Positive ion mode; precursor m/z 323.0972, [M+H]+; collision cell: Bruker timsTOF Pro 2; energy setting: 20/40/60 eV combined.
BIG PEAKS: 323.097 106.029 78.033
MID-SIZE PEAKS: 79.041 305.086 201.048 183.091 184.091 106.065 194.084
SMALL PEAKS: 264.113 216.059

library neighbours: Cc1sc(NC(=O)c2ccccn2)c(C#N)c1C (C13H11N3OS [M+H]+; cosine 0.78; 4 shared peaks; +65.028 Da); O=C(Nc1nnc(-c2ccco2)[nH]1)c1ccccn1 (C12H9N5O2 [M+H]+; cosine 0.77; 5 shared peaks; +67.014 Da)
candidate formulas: C12H9F3N8 (-0.9 ppm), C17H14N4OS (+3.4 ppm), C9H10F4N8O (-4.5 ppm); 71 CHNOPSFCl formulas within 10 ppm
formula: C17H14N4OS
smiles: Cc1cc(Sc2ncccn2)ccc1NC(=O)c1ccncc1
